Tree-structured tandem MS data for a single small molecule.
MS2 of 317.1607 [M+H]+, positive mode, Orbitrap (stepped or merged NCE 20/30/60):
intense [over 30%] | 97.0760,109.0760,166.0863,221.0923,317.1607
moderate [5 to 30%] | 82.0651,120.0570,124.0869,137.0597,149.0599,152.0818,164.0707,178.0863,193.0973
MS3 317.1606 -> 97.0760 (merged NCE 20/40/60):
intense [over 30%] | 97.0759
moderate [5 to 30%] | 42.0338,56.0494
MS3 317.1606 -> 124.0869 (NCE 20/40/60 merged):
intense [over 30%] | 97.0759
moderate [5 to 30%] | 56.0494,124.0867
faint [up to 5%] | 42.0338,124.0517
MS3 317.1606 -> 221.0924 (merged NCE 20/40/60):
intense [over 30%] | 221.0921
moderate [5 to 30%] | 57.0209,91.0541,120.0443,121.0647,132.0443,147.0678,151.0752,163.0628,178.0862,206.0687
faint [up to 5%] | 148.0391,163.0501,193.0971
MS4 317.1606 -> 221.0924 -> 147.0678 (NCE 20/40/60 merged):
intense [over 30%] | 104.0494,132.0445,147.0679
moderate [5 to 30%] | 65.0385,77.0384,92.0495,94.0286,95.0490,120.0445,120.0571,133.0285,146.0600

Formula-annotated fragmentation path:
C16H21N4O3+ -(C11H12N2O3)-> C5H9N2+
C16H21N4O3+ -(C10H11NO3)-> C6H10N3+
C16H21N4O3+ -(C5H8N2)-> C11H13N2O3+ -(C2H4NO2)-> C9H9NO+
1. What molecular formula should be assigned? C16H20N4O3
2. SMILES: COc1ccc(C=NNC(=O)Cn2nc(C)cc2C)c(OC)c1
